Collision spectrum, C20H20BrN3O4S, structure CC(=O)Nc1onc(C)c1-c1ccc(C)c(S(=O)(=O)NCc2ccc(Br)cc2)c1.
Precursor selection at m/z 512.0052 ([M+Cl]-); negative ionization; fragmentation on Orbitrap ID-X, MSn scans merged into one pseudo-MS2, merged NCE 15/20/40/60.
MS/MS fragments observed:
Strong (>30%) | 64.9696 / 78.9182 / 144.0810 / 187.0867 / 476.0283
Medium (5-30%) | 63.9618 / 160.0757 / 208.0427 / 210.0583 / 247.9376 / 251.0485 / 434.0182
